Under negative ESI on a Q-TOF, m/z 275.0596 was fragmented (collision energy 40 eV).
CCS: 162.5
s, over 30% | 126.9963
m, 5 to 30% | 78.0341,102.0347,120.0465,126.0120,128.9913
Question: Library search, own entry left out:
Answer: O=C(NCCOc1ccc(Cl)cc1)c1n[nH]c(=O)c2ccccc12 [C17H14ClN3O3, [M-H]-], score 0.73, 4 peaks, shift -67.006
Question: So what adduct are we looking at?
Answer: [M-H]-
Question: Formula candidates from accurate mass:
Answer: C14H13ClN2O2 (+1.2 ppm), C11H17Cl2F3 (+3.4 ppm), C12H18ClO3P (-4.8 ppm), C7H7F3N8O (-9.5 ppm); 46 CHNOPSFCl formulas within 10 ppm
Question: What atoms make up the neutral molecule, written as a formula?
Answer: C14H13ClN2O2
Question: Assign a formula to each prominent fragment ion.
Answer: 126.9963 C6H4ClO-, 120.0465 C7H6NO-, 102.0347 C7H4N-, 78.0341 C5H4N-
Question: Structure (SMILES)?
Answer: O(CC(=O)NCc1cccnc1)c1ccc(Cl)cc1
